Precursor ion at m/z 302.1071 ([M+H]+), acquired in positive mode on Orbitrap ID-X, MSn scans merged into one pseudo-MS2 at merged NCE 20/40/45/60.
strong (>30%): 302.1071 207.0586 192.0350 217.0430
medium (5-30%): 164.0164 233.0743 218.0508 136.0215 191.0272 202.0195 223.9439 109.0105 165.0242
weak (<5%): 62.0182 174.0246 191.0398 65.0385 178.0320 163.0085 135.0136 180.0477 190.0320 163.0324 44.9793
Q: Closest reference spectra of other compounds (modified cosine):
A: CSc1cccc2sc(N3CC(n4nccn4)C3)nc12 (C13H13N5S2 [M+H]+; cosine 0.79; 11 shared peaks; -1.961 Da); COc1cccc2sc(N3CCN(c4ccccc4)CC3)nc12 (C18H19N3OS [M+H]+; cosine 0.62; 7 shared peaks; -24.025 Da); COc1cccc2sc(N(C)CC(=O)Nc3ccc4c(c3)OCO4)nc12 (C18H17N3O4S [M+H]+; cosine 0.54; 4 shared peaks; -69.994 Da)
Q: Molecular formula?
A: C14H15N5OS
Q: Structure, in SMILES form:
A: c1(OC)ccc(C)c2sc(N3CC(n4nccn4)C3)nc12
